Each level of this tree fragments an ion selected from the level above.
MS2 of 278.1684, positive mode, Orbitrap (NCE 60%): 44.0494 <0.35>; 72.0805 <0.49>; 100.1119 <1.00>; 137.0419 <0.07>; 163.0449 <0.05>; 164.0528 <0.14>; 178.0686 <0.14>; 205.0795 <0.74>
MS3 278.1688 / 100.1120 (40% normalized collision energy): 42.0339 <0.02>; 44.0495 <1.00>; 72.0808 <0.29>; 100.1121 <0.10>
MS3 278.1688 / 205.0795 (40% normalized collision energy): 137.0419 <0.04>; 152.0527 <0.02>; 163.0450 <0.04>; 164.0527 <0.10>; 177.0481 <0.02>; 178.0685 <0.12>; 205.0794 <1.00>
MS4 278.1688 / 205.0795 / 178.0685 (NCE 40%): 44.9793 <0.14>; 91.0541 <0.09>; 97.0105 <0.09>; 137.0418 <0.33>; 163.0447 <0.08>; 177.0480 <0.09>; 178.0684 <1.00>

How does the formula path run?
C15H24N3S+, minus C9H10N2S gives C6H14N+
C15H24N3S+, minus C4H11N gives C11H13N2S+, minus CHN gives C10H12NS+
1. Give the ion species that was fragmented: [M+H]+
2. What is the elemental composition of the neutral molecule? C15H23N3S
3. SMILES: CCN(CC)CCNc1nc2c(C)ccc(C)c2s1
